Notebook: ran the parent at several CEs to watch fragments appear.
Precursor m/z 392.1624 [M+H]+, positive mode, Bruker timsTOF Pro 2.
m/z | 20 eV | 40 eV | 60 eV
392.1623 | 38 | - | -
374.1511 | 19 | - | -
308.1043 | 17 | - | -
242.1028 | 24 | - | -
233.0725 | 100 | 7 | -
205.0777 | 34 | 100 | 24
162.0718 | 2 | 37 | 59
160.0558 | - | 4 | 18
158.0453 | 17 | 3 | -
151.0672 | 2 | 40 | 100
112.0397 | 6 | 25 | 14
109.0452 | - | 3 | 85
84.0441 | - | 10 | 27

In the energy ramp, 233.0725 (C12H10FN2O2+) starts as the base peak and 151.0672 (C8H8FN2+) ends as it.
1. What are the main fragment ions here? 374.1511 C19H21FN3O4+, 308.1043 C14H15FN3O4+, 233.0725 C12H10FN2O2+, 205.0777 C11H10FN2O+, 158.0453 C6H8NO4+, 151.0672 C8H8FN2+, 112.0397 C5H6NO2+, 109.0452 C7H6F+
2. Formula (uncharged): C19H22FN3O5
3. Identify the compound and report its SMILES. O1CCC(N(CC(=O)O)C(=O)CCc2nc(-c3ccc(C)c(F)c3)no2)CC1
